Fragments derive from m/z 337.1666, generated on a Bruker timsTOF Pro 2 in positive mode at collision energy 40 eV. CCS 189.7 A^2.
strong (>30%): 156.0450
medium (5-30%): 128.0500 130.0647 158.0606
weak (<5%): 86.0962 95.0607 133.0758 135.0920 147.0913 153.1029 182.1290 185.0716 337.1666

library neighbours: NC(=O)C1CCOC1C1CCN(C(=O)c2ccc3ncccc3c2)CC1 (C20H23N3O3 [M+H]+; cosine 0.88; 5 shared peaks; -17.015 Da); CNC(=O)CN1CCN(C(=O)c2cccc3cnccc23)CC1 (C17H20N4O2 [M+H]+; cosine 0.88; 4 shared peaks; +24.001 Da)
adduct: [M+H]+
formula: C19H20N4O2
precursor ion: C19H21N4O2+
smiles: Cn1cc(C2CN(C(=O)c3ccc4ncccc4c3)CC2CO)cn1
